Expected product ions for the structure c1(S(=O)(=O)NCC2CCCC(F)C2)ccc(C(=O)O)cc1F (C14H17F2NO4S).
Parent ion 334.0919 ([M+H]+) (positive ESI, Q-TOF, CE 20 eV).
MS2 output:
**major, >30%** 95.0858 [C7H11+]
**moderate, 5-30%** 202.9808 [C7H4FO4S+] / 220.0064 [C10H6NO3S+] / 232.0076 [C8H7FNO4S+]
**minor, <5%** 139.0204
